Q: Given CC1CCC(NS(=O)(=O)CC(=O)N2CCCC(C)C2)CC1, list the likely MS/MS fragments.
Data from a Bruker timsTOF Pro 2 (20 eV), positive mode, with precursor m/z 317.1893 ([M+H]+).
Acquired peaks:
97.1016/5 "C7H13+", 114.1283/11 "C7H16N+", 162.0585/3 "C6H12NO2S+", 204.0694/100 "C8H14NO3S+", 206.0662/6
221.0959/68 "C8H17N2O3S+", 223.0938/5, 317.1893/18 "C15H29N2O3S+"
CCS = 178.7
